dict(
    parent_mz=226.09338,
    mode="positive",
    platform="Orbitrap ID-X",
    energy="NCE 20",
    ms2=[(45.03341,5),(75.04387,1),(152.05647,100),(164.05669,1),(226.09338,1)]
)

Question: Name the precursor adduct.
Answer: [M+H]+
Question: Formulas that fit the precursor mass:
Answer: C8H11N5O3 (-0.4 ppm), C6H13F2N5S (+0.6 ppm), C8H19NO2S2 (+1.7 ppm)
Question: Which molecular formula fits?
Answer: C8H11N5O3
Question: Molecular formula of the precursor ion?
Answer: C8H12N5O3+
Question: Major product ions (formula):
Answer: 152.05647 C5H6N5O+, 45.03341 C2H5O+
Question: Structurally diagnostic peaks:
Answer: 152.05647 = protonated guanine
Question: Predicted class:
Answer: Purines and purine derivatives
Question: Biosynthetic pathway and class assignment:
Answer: Alkaloids > Pseudoalkaloids
Question: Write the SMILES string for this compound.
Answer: Nc1nc(=O)c2ncn(COCCO)c2[nH]1
Question: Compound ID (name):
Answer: acyclovir
Question: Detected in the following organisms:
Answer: Epicoccum nigrum
